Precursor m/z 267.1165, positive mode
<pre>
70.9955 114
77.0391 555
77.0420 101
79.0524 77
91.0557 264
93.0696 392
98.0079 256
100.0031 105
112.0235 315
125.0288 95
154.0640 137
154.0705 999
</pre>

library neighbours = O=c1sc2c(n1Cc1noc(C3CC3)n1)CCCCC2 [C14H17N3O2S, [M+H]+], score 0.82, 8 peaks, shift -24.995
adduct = [M+H]+
candidate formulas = C11H12F2N6 (+0.3 ppm), C13H18N2O2S (+1.2 ppm), C11H20FO4P (+3.4 ppm), C8H13F3N6O (-4.0 ppm), C13H15FN2O3 (+9.6 ppm); 21 CHNOPSFCl formulas within 10 ppm
formula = C13H18N2O2S
precursor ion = C13H19N2O2S+
groups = amide, thiazole
smiles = O=C(Cn1c2c(sc1=O)CCCCC2)NC1CC1
instrument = Bruker timsTOF Pro 2
collision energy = 60 eV
ccs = 159.8
